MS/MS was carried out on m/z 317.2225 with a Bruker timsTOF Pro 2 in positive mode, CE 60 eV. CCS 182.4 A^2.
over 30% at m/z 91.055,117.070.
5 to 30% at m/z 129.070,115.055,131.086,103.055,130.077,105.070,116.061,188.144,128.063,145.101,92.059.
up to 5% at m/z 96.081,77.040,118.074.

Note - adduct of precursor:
[M+H]+
Formula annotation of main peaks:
131.086 C10H11+; 130.077 C10H10+; 129.070 C10H9+; 117.070 C9H9+; 115.055 C9H7+; 105.070 C8H9+; 103.055 C8H7+; 91.055 C7H7+
Assignment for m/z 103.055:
C8H7+
How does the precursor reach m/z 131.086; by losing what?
C9H18N2O2
Write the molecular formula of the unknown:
C19H28N2O2
Structural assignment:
O=C(CCN1CCCC(c2ccccc2)CC1)N1CCOCC1
